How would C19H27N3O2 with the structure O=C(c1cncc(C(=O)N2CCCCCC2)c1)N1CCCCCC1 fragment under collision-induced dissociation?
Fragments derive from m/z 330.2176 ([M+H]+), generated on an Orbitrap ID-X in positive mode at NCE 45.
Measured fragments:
[55.054, 33] [C4H7+]
[98.096, 911] [C6H12N+]
[106.029, 22] [C6H4NO+]
[134.024, 999] [C7H4NO2+]
[136.039, 117] [C7H6NO2+]
[136.112, 72]
[203.118, 20] [C12H15N2O+]
[205.134, 73] [C12H17N2O+]
[231.113, 275] [C13H15N2O2+]
[233.129, 177] [C13H17N2O2+]
[251.139, 90]
[330.218, 135] [C19H28N3O2+]
